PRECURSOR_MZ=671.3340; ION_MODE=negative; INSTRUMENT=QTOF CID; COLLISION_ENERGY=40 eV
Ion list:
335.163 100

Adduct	[2M-H]-
Neutral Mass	336.1699
Formula	C18H20N6O
Fragments	335.163 C18H19N6O-
Smiles	c1(Cc2ccc(NC(=O)c3cc(C)n(C4CC4)c3C)cc2)nnn[nH]1
